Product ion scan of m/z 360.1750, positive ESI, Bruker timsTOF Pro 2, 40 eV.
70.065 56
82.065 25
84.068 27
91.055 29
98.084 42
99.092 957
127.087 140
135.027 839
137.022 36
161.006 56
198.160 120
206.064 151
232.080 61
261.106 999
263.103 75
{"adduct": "[M+H]+", "neutral_mass": "359.1667", "formula": "C19H25N3O2S", "groups": "amide, tertiary amine, thioether, benzene ring, piperazine, pyrrolidine", "smiles": "O=C(CN1CCN(C(=O)C2Cc3ccccc3S2)CC1)N1CCCC1"}
